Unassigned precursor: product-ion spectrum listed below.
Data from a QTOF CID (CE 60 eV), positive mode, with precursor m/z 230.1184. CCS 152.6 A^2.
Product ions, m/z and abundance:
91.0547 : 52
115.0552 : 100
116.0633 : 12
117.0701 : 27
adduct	[M+H-H2O]+
fragments	117.0701 C9H9+, 116.0633 C9H8+, 115.0552 C9H7+, 91.0547 C7H7+
formula	C14H17NO3
smiles	CC(CNC(=O)c1cccc2c1CCC2)C(=O)O
